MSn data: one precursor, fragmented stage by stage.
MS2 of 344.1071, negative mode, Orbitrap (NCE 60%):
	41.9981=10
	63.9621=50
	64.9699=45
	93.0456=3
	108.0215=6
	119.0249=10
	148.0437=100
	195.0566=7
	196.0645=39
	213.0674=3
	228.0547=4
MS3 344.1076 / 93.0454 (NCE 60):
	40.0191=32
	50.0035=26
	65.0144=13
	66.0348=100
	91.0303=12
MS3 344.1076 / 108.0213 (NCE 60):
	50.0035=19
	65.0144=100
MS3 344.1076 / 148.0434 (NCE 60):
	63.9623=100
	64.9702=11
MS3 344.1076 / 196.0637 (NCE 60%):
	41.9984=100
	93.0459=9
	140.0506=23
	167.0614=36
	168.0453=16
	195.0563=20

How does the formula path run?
C17H18N3O3S-, minus C12H13NO3S gives C5H5N2-
C17H18N3O3S-, minus C12H8N2O gives C5H10NO2S-
C17H18N3O3S-, minus C5H10NO2S gives C12H8N2O-
- Which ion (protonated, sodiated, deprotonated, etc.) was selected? [M-H]-
- Formula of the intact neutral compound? C17H19N3O3S
- Predicted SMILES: O=C(Nc1cccnc1)c1cccc(S(=O)(=O)N2CCCCC2)c1
